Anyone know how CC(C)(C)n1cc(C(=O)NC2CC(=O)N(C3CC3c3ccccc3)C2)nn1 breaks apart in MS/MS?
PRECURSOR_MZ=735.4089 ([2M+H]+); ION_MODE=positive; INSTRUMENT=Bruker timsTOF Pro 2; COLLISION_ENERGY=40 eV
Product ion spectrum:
m/z|RelativeIntensity|assignment
84.0451|0.04|C4H6NO+
113.0460|0.05|C3H5N4O+
117.0702|0.18|C9H9+
169.1087|0.05|C7H13N4O+
196.0835|0.22|C7H10N5O2+
200.1077|0.71|C13H14NO+
208.0841|0.14|C8H10N5O2+
252.1462|0.09|C11H18N5O2+
264.1458|0.17|C12H18N5O2+
284.1390|0.03|
312.1460|0.72|C16H18N5O2+
368.2085|1.00|C20H26N5O2+
